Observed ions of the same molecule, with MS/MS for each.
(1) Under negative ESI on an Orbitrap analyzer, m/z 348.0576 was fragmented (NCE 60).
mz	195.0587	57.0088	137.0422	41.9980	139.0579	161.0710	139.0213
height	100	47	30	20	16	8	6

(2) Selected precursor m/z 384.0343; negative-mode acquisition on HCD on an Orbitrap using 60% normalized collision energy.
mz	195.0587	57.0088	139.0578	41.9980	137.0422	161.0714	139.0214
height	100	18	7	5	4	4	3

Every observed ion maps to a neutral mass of 349.0649 from 348.0576 as [M-H]-; 349.0649 from 384.0343 as [M+Cl]-.
formula	C16H16ClN3O2S
fragments	from the [M-H]- precursor, 57.0088 CHN2O-; 41.9980 CNO-
name	N-(3-chlorophenyl)-2-(4,5,6,7-tetrahydro-1-benzothien-3-ylcarbonyl)hydrazinecarboxamide
smiles	C1CCCc2c(C(=O)NNC(=O)Nc3cccc(Cl)c3)csc21
